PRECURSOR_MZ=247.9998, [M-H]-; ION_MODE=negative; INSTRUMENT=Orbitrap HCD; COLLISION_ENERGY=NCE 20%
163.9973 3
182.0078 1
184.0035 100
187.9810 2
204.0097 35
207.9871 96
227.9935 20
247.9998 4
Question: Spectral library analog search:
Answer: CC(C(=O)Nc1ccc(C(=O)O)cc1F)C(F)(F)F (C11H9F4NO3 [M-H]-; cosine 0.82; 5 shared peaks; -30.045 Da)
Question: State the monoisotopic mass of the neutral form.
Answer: 249.0071
Question: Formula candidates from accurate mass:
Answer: C9H6F3NO2S (-0.2 ppm), C8H9Cl2N3O2 (-0.4 ppm), C6H13ClFNO2S2 (+4.2 ppm), C5H13FNO3PS2 (+4.9 ppm); 12 CHNOPSFCl formulas within 5 ppm
Question: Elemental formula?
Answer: C9H6F3NO2S
Question: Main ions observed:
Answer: 227.9935 C9H4F2NO2S-; 207.9871 C9H3FNO2S-; 204.0097 C8H5F3NS-; 184.0035 C8H4F2NS-; 163.9973 C8H3FNS-
Question: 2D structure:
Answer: O=C(O)c1cc2sccc2n1CC(F)(F)F
